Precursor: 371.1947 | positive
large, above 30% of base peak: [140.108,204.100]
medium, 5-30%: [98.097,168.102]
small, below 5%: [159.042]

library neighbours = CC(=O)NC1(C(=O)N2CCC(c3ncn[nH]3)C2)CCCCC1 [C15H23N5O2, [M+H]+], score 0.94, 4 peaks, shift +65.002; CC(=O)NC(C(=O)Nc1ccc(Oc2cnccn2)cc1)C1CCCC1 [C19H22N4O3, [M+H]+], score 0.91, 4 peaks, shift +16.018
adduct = [M+H]+
candidate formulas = C19H25F3N2O2 (+1.7 ppm), C17H36ClO2PS (+3.3 ppm), C17H30N4OS2 (+3.6 ppm); 64 CHNOPSFCl formulas within 10 ppm
formula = C19H25F3N2O2
fragments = 204.100 C10H13F3N+, 168.102 C9H14NO2+, 140.108 C8H14NO+
smiles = CCN(Cc1ccc(C(F)(F)F)cc1)C(=O)C(CC1CCC1)NC(C)=O
instrument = Bruker timsTOF Pro 2
collision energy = 20 eV
ccs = 184.7
